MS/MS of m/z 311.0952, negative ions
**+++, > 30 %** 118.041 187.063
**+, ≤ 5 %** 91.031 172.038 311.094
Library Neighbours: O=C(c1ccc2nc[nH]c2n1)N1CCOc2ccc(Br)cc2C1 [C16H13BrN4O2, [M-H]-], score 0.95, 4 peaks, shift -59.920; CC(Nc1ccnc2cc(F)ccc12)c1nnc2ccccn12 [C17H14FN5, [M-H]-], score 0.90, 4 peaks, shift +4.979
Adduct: [M-H]-
Candidate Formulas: C8H15ClF2N8O (-0.2 ppm), C16H13FN4O2 (+0.7 ppm), C9H10F2N10O (+5.7 ppm), C16H16N4OS (-6.4 ppm); 49 CHNOPSFCl formulas within 10 ppm
Formula: C16H13FN4O2
Rdbe: 12
Groups: amide; benzene ring; pyridine; imidazole; aryl fluoride
Smiles: O=C(c1ccc2nc[nH]c2n1)N1CCOc2cccc(F)c2C1
Instrument: Bruker timsTOF Pro 2
Collision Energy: 20/40/60 eV combined
Ccs: 171.7
